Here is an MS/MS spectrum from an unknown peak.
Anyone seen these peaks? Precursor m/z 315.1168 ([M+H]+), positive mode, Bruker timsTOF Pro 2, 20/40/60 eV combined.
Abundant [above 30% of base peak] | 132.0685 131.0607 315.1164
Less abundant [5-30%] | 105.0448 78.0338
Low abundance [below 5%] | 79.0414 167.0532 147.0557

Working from [M+H]+: M = 315.1168 - 1.0073 = 314.1095 Da.
Taking C17H18N2O2S from the 53 candidates at 10 ppm (+2.0 ppm error, RDBE 10).
Product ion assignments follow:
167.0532 C9H11OS+, loss of C8H8N2O
132.0685 C8H8N2+, loss of C9H11O2S
131.0607 C8H7N2+, loss of C9H12O2S
Annotated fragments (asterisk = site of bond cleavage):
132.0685 *Cc1cn2ccccc2n1
131.0607 *Cc1cn2ccccc2n1
The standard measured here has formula C17H18N2O2S and structure CC(C)c1ccc(S(=O)(=O)Cc2cn3ccccc3n2)cc1.
A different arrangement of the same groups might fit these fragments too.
